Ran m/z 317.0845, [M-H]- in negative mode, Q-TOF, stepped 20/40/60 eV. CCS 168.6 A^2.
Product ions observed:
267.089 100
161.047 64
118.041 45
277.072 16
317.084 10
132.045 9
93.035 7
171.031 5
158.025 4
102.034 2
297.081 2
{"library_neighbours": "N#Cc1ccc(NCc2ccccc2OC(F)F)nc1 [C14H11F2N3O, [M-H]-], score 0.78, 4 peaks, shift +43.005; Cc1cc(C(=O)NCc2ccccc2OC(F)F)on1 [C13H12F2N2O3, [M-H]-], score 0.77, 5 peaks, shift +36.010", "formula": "C15H12F2N4O2", "fragments": "277.072 C15H9N4O2-, 267.089 C14H11N4O2-, 161.047 C7H5N4O-, 158.025 C9H4NO2-, 132.045 C8H6NO-, 118.041 C6H4N3-, 93.035 C6H5O-", "smiles": "O=C(NCc1ccccc1OC(F)F)c1cnn2ncccc12"}
